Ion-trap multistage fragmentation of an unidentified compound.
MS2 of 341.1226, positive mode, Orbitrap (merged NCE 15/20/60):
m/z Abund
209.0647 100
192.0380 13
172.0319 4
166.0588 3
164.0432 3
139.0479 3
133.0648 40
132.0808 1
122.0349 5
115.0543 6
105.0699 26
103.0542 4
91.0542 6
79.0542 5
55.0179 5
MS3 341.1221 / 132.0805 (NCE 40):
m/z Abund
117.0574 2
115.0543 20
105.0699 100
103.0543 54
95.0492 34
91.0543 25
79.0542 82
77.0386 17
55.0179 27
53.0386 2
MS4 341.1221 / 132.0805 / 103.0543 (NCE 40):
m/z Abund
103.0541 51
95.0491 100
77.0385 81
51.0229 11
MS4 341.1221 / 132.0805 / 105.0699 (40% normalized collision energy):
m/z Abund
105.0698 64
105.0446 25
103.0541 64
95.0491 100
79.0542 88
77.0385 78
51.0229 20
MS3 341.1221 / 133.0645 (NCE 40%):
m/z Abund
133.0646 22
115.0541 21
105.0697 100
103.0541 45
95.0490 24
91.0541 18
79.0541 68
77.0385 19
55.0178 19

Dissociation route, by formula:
C15H16F3N4O2+, minus C6H6F3N3O2 gives C9H10N+, minus CH3N gives C8H7+
C15H16F3N4O2+, minus C6H6F3N3O2 gives C9H10N+, minus CHN gives C8H9+
C15H16F3N4O2+, minus C6H7F3N4O gives C9H9O+
{"adduct": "[M+H]+", "formula": "C15H15F3N4O2", "smiles": "c1cccc2c1CC(O)C2NC(=O)Nc1cnn(CC(F)(F)F)c1"}
